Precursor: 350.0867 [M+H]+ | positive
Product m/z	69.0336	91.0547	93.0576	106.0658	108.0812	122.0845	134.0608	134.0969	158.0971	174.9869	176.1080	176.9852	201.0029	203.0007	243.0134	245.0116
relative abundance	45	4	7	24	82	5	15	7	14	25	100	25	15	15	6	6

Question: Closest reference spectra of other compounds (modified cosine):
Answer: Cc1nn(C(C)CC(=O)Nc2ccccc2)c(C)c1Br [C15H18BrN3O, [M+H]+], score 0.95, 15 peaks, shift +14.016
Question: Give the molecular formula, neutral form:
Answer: C16H20BrN3O
Question: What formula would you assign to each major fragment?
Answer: 176.1080 C11H14NO+; 108.0812 C7H10N+; 69.0336 C4H5O+
Question: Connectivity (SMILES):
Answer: Cc1ccc(NC(=O)CC(C)n2nc(C)c(Br)c2C)cc1
Question: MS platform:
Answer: Bruker timsTOF Pro 2
Question: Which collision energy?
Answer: 40 eV
Question: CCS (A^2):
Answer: 178.7
